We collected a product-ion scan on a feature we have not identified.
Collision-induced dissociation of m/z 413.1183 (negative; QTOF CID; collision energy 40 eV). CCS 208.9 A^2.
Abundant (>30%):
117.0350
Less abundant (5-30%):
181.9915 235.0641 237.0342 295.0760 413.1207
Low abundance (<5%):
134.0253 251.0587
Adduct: [M-H]-
Formula: C21H22N2O5S
Smiles: CC1CN(S(=O)(=O)c2ccc(NC(=O)c3cc4ccccc4o3)cc2)CC(C)O1
